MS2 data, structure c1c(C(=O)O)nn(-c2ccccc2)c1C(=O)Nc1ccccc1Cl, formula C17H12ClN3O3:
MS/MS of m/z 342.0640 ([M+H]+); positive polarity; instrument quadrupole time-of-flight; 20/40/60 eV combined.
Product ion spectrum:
+++ over 30%:
324.054 [C17H11ClN3O2+]	171.056 [C10H7N2O+]
++ 5 to 30%:
342.064 [C17H13ClN3O3+]	142.053 [C9H6N2+]	126.011 [C6H5ClN+]	116.050	89.039
+ up to 5%:
115.042	77.039 [C6H5+]
